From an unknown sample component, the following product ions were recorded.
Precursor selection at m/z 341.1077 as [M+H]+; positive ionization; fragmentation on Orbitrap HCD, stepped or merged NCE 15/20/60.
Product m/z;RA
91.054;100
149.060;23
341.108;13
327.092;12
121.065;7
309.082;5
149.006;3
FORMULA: C17H16N4O2S
SMILES: COC(=O)c1ccc(CSc2nnnn2Cc2ccccc2)cc1
